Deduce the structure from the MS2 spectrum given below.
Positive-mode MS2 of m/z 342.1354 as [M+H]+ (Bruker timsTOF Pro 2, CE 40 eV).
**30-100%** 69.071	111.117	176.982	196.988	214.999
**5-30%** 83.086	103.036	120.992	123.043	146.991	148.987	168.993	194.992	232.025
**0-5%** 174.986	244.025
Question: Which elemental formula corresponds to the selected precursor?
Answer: C14H23F3NO3S+
Question: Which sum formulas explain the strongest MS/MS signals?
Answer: 214.999 C6H6F3O3S+; 196.988 C6H4F3O2S+; 69.071 C5H9+
Question: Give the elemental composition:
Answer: C14H22F3NO3S
Question: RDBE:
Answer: 3
Question: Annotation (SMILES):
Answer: CC1(C)C(CNC(=O)C2CS(=O)(=O)CC2C(F)(F)F)C1(C)C
